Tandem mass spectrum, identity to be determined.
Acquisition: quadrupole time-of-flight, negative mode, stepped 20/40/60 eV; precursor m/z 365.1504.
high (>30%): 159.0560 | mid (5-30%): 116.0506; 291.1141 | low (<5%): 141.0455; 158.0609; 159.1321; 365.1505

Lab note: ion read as [M-H]-, so M = 365.1504 + 1.0073 = 366.1577 Da.
Filtering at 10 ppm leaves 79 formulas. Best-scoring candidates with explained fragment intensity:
C21H22N2O4 -0.8 ppm, 99%
C16H23ClN6O2 +1.6 ppm, 99%
C15H23N6O3P +2.1 ppm, 100%
C14H22N8O2S -2.6 ppm, 99%
C14H19FN8O3 +3.4 ppm, 100%
Rather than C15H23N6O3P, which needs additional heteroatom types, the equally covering C21H22N2O4 is selected (-0.8 ppm, RDBE 12).
Identify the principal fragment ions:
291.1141 C18H15N2O2-, loss of C3H6O2 (methyl acetate or propionic acid)
159.0560 C9H7N2O-, loss of C12H14O3
158.0609 C10H8NO-, loss of C11H13NO3
116.0506 C8H6N-, loss of C13H15NO4
Fragment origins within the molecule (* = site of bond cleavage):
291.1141 *C(C)(NC(=O)c1cc2ccccc2[nH]1)c1cccc(OC)c1
159.0560 *NC(=O)c1cc2ccccc2[nH]1
116.0506 *c1cc2ccccc2[nH]1
Everything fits COC(=O)CC(C)(NC(=O)c1cc2ccccc2[nH]1)c1cccc(OC)c1, a C21H22N2O4 molecule.
